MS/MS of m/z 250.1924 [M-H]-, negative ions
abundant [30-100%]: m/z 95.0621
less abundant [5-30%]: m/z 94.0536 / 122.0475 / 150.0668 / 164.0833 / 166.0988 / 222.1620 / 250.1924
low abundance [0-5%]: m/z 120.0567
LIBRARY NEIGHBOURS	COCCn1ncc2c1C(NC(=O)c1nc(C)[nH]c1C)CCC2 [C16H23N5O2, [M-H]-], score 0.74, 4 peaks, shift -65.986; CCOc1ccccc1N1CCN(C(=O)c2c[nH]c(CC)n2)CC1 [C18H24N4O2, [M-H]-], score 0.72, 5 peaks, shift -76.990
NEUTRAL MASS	251.1998
FORMULA	C14H25N3O
FRAGMENTS	222.1620 C12H20N3O-, 122.0475 C6H6N2O-, 95.0621 C5H7N2-
SMILES	CCC(CC)CN(CC)C(=O)c1nc(C)[nH]c1C
INSTRUMENT	Bruker timsTOF Pro 2
COLLISION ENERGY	40 eV
CCS	166.0
